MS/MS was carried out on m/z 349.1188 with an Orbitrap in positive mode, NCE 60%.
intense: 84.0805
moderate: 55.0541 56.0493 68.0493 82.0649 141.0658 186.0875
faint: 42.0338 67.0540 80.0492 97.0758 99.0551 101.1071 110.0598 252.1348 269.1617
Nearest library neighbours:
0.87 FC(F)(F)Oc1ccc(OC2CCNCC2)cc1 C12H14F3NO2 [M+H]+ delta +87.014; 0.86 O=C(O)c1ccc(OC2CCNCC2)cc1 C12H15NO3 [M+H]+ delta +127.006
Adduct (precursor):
[M+H]+
Possible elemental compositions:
C14H22Cl2N4O2 (-1.3 ppm), C23H15F3 (-3.0 ppm), C12H20N4O6S (+3.4 ppm), C12H20F4N2O3S (-4.5 ppm), C11H22ClFN2O7 (+4.5 ppm); 44 CHNOPSFCl formulas within 5 ppm
Composition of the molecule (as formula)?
C12H20N4O6S
Formula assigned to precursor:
C12H21N4O6S+
MS2 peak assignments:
141.0658 C6H9N2O2+; 84.0805 C5H10N+; 82.0649 C5H8N+; 56.0493 C3H6N+; 55.0541 C4H7+
Which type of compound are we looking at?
Organic acids and derivatives / Carboxylic acids and derivatives
Exam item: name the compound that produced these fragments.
Relebactam
Can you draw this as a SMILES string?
O=C(NC1CCNCC1)C1CCC2CN1C(=O)N2OS(=O)(=O)O
